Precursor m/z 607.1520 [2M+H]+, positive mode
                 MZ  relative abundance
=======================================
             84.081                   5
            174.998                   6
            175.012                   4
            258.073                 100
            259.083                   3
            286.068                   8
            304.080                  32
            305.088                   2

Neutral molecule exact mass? 303.0718
Neutral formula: C13H12F3NO4
What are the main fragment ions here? 286.068 C13H11F3NO3+; 258.073 C12H11F3NO2+; 84.081 C5H10N+
In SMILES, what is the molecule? O=C(O)C1CCCCN1C(=O)c1cc(F)c(F)c(O)c1F
MS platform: Bruker timsTOF Pro 2
Which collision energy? 40 eV
CCS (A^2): 223.5
